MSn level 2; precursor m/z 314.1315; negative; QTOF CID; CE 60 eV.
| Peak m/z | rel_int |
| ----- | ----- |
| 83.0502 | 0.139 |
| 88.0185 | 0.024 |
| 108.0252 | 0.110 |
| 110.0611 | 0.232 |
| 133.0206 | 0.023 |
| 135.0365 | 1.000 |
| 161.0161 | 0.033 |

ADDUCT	[M-H]-
FORMULA	C17H18FN3O2
SMILES	N#Cc1cc(NC(=O)C2CCCN(C(=O)C3CC3)C2)ccc1F
